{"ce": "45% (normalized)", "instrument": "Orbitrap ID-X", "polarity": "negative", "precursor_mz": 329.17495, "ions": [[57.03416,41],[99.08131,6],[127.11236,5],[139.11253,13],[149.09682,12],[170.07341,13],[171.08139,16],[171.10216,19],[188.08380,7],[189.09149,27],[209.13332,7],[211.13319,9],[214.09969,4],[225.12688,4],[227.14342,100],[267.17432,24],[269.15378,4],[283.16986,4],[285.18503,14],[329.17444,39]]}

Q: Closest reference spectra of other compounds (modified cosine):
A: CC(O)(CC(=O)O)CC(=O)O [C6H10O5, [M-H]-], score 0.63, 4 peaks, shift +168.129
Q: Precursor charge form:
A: [M-H]-
Q: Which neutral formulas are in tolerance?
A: C20H26O4 (-2.7 ppm), C12H28ClFN4O3 (-3.5 ppm), C13H26N6O2S (-4.8 ppm); 16 CHNOPSFCl formulas within 5 ppm
Q: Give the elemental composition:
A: C20H26O4
Q: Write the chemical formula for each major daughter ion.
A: 285.18503 C19H25O2-; 267.17432 C19H23O-; 227.14342 C16H19O-; 189.09149 C12H13O2-; 171.10216 C9H15O3-; 171.08139 C12H11O-; 170.07341 C12H10O-; 57.03416 C3H5O-
Q: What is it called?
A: 15-Hydroxy-7-oxodehydroabietic acid
Q: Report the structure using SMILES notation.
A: CC(C)(O)c1ccc2c(c1)C(=O)CC1C(C)(C(=O)O)CCCC21C
